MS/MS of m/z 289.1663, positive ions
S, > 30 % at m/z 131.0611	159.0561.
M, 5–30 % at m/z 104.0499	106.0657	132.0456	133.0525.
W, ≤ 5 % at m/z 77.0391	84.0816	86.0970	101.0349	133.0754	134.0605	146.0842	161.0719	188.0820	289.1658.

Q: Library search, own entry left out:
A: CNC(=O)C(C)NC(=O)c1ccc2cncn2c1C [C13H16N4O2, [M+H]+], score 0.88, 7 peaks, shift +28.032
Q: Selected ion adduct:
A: [M+H]+
Q: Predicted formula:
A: C15H20N4O2
Q: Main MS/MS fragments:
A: 188.0820 C10H10N3O+; 159.0561 C9H7N2O+; 133.0754 C8H9N2+; 131.0611 C8H7N2+; 84.0816 C5H10N+
Q: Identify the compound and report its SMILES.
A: Cc1c(C(=O)N(CC(N)=O)CC(C)C)ccc2cncn12
Q: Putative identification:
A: 2-(1-{5-methylimidazo[1,5-a]pyridin-6-yl}-N-(2-methylpropyl)formamido)acetamide
Q: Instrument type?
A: Bruker timsTOF Pro 2
Q: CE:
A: 40 eV
Q: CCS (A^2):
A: 171.1
